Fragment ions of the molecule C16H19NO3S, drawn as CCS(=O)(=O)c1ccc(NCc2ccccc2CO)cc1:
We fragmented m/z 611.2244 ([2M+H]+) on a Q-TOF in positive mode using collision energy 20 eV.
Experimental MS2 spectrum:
<pre>
121.0642=3
186.0582=27
288.1050=6
306.1164=100
</pre>
Collision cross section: 237.1
